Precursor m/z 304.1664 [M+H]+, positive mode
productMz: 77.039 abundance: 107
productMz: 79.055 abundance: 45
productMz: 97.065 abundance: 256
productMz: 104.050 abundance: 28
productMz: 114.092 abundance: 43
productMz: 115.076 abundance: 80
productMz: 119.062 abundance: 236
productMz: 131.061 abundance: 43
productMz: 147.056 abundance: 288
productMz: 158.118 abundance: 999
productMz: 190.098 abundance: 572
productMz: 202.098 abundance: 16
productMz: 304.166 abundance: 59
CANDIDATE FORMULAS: C9H21N9OS (+0.5 ppm), C13H22FN3O4 (-1.0 ppm), C16H21N3O3 (+2.7 ppm), C10H22N7O2P (+6.1 ppm); 20 CHNOPSFCl formulas within 10 ppm
FORMULA: C16H21N3O3
FRAGMENTS: 190.098 C10H12N3O+, 158.118 C8H16NO2+, 147.056 C8H7N2O+
SMILES: CN(Cc1nc(-c2ccccc2)no1)C1(CO)CCOCC1
INSTRUMENT: Bruker timsTOF Pro 2
COLLISION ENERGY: stepped 20/40/60 eV
